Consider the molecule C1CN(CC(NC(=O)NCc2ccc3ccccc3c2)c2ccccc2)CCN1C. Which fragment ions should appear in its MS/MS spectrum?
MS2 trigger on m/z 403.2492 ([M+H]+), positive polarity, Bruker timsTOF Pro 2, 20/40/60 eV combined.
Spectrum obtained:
105.071 (24, C8H9+), 141.071 (100, C11H9+), 160.113 (20, C11H14N+), 203.155 (54, C13H19N2+), 220.182 (22, C13H22N3+), 246.161 (34, C14H20N3O+), 303.150 (16, C20H19N2O+), 403.251 (86, C25H31N4O+)
CCS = 199.5
